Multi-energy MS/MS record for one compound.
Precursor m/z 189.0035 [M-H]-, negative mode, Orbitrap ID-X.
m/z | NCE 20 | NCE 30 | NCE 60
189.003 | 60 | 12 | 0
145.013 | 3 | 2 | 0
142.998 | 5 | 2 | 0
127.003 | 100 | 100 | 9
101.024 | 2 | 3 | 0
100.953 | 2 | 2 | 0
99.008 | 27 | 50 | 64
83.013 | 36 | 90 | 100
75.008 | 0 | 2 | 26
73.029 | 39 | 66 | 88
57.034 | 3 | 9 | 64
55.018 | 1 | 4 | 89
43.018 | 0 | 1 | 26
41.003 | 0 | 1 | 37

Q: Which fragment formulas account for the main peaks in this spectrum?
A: 127.003 C5H3O4-, 57.034 C3H5O-, 55.018 C3H3O-, 43.018 C2H3O-, 41.003 C2HO-
Q: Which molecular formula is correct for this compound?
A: C6H6O7
Q: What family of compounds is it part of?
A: Carboxylic acids and derivatives
Q: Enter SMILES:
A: O=C1CC(O)(C(=O)O)C(C(=O)O)O1
Q: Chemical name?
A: Garcinia lactone
